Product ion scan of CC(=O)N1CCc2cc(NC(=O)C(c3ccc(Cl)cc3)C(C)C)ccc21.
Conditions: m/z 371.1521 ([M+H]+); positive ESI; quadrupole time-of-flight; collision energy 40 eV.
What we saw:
125.016	100	C7H6Cl+
133.077	14	C8H9N2+
134.085	23	C8H10N2+
135.093	39
139.032	8
167.063	26	C10H12Cl+
175.088	4
176.095	13	C10H12N2O+
177.103	46	C10H13N2O+
242.074	5	C15H13ClN+
284.085	4	C17H15ClNO+
285.081	6	C16H14ClN2O+
286.088	16
328.099	9	C18H17ClN2O2+
329.142	10	C19H22ClN2O+
371.153	13	C21H24ClN2O2+
